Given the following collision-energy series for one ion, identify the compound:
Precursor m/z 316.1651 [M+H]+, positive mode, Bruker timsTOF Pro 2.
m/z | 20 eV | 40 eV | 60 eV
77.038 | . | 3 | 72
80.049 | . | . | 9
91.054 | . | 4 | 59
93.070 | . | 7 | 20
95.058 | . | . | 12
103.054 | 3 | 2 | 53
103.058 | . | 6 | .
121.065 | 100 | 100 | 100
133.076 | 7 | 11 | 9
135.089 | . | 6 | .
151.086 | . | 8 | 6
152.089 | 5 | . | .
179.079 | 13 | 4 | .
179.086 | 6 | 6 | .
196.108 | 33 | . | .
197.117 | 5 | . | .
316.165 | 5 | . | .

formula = C17H21N3O3
smiles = Cn1cc(C(=O)NC2CCCc3occc32)c(C2CCOC2)n1
